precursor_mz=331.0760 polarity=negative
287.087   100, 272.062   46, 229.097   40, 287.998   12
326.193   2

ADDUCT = [M-H]-
FORMULA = C16H16N2O4S
FRAGMENTS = 287.087 C15H15N2O2S-, 272.062 C14H12N2O2S-
RDBE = 10
SMILES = O=C(O)c1csc(-c2cccc(CNC(=O)C3CCOC3)c2)n1
INSTRUMENT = Bruker timsTOF Pro 2
COLLISION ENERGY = 20 eV
CCS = 198.2
